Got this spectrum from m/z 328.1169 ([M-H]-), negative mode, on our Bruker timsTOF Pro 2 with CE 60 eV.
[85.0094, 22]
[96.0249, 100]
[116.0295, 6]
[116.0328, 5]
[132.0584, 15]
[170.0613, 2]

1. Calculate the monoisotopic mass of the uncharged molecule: 329.1239
2. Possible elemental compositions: C16H18F3NO3 (+0.9 ppm), C14H23N3O2S2 (+3.1 ppm), C10H23N3O7S (-4.5 ppm), C11H25ClN3O4P (-8.9 ppm); 50 CHNOPSFCl formulas within 10 ppm
3. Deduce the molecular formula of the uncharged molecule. C16H18F3NO3
4. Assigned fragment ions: 132.0584 C9H8O-
5. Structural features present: carboxylic acid; tertiary amine; benzene ring; pyrrolidine; trifluoromethyl
6. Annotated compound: (3S,4S)-1-[2-(2,3-dihydro-1-benzofuran-5-yl)ethyl]-4-(trifluoromethyl)pyrrolidine-3-carboxylic acid
7. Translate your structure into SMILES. FC(F)(F)C1CN(CCc2ccc3c(c2)CCO3)CC1C(=O)O
